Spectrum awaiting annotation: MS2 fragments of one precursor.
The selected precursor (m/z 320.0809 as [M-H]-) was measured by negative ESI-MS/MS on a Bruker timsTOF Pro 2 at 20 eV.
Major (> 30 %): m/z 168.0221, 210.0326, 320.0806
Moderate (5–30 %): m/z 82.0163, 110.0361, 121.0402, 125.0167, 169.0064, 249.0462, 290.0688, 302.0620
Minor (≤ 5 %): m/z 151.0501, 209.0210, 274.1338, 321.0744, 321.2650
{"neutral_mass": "321.0880", "formula": "C15H16ClN3O3", "rdbe": "9", "groups": "amide; benzene ring; pyrazole; aryl chloride", "smiles": "C1(NC(=O)c2ccc(Cl)cc2C)COCC1Oc1cn[nH]c1"}
